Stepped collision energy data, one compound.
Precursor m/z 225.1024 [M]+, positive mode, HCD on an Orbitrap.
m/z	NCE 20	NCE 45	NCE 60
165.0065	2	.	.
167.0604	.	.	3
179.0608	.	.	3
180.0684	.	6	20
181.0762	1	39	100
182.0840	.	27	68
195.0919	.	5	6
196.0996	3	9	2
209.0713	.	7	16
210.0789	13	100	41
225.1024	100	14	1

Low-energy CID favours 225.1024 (C14H13N2O+), whereas high-energy CID favours 181.0762 (C12H9N2+).
Give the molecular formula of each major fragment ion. 210.0789 C13H10N2O+; 209.0713 C13H9N2O+; 182.0840 C12H10N2+; 181.0762 C12H9N2+; 180.0684 C12H8N2+
Which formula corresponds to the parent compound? C14H13N2O+
Annotated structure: c12ccccc1nc1c(OC)cccc1[n+]2C
Name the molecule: 1-methoxy-5-methylphenazin-5-ium
